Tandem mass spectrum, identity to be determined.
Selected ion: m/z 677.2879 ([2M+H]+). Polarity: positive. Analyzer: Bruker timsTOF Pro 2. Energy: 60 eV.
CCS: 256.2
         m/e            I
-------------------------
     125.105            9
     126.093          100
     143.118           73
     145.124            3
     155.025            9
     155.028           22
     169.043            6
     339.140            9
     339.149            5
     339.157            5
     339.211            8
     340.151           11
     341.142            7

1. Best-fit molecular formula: C17H23ClN2O3
2. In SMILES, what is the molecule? COc1ccc(CCC(=O)N2CCC(CC(N)=O)CC2)cc1Cl
